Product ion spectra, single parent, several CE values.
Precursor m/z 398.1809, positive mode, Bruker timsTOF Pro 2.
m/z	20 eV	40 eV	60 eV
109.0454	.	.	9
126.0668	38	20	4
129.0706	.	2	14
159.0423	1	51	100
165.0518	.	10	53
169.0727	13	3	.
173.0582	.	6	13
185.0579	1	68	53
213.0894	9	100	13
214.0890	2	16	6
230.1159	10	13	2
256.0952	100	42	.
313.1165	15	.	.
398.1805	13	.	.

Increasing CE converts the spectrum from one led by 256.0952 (C13H13F3NO+) to one led by 159.0423 (C8H6F3+).
- How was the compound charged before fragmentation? [M+H]+
- What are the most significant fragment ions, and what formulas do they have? 256.0952 C13H13F3NO+, 230.1159 C12H15F3N+, 213.0894 C12H12F3+, 185.0579 C10H8F3+, 173.0582 C9H8F3+, 169.0727 C6H9N4O2+, 159.0423 C8H6F3+
- From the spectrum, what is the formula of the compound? C18H22F3N5O2
- Structure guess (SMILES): CN(C)c1noc(CNC(=O)N2CCC(c3ccc(C(F)(F)F)cc3)CC2)n1
